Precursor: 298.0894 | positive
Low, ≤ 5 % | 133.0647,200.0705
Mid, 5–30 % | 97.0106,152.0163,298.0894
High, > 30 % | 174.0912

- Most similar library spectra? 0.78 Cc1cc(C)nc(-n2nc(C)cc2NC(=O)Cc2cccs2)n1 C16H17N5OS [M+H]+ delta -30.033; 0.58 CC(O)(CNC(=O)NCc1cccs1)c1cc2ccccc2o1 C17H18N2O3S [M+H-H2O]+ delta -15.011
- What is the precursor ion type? [M+H-H2O]+
- What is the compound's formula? C17H17NO3S
- Any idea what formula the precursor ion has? C17H16NO2S+
- Main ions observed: 174.0912 C11H12NO+, 152.0163 C7H6NOS+, 97.0106 C5H5S+
- Rings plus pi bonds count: 10
- What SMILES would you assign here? CC(O)(CNC(=O)Cc1ccsc1)c1cc2ccccc2o1
- Instrument: Orbitrap ID-X
- Energy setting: NCE 20%
